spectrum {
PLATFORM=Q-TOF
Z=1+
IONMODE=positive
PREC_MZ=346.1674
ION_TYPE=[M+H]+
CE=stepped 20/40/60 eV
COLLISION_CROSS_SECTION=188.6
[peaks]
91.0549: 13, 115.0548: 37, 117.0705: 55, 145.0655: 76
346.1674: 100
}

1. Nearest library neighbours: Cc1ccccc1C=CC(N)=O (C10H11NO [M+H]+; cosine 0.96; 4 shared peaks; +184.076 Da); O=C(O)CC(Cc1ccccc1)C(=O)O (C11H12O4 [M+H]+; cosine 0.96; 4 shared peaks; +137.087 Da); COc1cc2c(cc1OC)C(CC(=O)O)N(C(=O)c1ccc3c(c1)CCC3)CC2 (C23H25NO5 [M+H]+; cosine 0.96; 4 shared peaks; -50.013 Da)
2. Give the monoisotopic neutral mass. 345.1590
3. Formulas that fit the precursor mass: C14H21F2N5O3 (-3.3 ppm), C20H19N5O (+3.4 ppm), C12H20F5N5O (+3.8 ppm), C16H24FNO6 (+3.9 ppm); 46 CHNOPSFCl formulas within 10 ppm
4. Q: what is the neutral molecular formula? C20H19N5O
5. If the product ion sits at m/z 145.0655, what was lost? C10H11N5
6. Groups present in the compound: amide, benzene ring, pyridine
7. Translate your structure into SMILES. O=C(c1cccc2c1CCC2)N1CCn2c(nnc2-c2cccnc2)C1
